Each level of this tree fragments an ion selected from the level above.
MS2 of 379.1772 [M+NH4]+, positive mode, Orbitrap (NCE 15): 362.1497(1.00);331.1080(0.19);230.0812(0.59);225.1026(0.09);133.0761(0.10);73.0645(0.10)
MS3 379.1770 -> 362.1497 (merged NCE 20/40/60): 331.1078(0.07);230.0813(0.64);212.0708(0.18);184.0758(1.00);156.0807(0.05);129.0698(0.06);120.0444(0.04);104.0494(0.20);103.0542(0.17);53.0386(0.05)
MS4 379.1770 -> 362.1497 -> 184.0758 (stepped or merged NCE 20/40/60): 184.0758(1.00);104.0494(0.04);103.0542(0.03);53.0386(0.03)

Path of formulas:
C21H23N4O3+ -(H3N)-> C21H20N3O3+ -(C9H10N2O2)-> C12H10NO+
{"formula": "C21H19N3O3", "smiles": "o1c(-c2ccccc2)nc(C(=O)Nc2cccc(C(=O)NC)c2)c1C1CC1"}
